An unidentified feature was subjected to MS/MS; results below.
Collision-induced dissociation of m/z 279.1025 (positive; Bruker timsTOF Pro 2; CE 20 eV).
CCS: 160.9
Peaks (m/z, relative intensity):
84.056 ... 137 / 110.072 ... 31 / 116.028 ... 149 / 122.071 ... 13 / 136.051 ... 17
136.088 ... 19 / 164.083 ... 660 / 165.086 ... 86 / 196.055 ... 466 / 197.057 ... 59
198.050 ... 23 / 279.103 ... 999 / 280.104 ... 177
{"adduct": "[M+H]+", "formula": "C11H14N6OS", "smiles": "Cn1cc(N2CCC(Sc3ncnn3C)C2=O)cn1"}
